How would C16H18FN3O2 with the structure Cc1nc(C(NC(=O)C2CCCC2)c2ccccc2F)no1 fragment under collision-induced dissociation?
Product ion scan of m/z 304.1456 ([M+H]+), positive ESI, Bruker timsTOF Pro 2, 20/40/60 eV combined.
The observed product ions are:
**large [> 30 %]** 69.0696,149.0515,191.0618
**medium [5–30 %]** 95.0293,97.0648,120.0373,122.0405,124.0559,150.0354,166.0778,208.0887
**small [≤ 5 %]** 190.0782,304.1457
Collision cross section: 169.3
